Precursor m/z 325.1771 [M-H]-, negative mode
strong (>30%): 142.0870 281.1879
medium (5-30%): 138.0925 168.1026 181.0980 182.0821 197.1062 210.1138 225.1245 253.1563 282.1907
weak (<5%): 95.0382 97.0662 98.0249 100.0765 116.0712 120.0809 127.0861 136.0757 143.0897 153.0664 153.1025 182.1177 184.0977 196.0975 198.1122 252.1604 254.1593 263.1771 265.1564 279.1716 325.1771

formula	C16H26N2O5
fragments	281.1879 C15H25N2O3-, 142.0870 C7H12NO2-, 138.0925 C8H12NO-
groups	carboxylic acid, amide, lactam
smiles	CC(C)C(C(=O)O)N1CCC(NC(=O)C2(C)CCOCC2)C1=O
instrument	Bruker timsTOF Pro 2
collision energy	40 eV
ccs	178.3
